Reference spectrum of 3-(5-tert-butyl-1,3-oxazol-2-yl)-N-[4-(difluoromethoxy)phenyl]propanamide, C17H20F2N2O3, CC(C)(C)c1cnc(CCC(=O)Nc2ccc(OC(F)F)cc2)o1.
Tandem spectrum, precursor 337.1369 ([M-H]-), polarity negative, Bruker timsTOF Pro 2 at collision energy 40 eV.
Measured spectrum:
94.030 14
96.044 6
107.028 4
107.037 6
118.029 6
134.098 100
150.094 9
152.108 66
158.042 44
170.059 5
208.061 16
236.053 3
337.139 4
CCS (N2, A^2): 193.9
